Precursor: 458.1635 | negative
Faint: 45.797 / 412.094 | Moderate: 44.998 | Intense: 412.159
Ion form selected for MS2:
[M+HCOO]-
Candidate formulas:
C11H27F4N7OS2 (-0.4 ppm), C16H30ClFN3O4P (+1.6 ppm), C23H27NO4S (-1.9 ppm), C20H29Cl2N3O2 (+3.9 ppm), C19H23N7O2S (+4.6 ppm); 65 CHNOPSFCl formulas within 5 ppm
Formula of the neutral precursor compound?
C23H27NO4S
DBE:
11
What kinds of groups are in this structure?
amide; sulfone; benzene ring
Resolved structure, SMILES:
CC1(CNC(=O)c2cccc(S(=O)(=O)Cc3ccccc3)c2)CCOC1C1CC1
MS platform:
Orbitrap ID-X
Collision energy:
NCE 15%
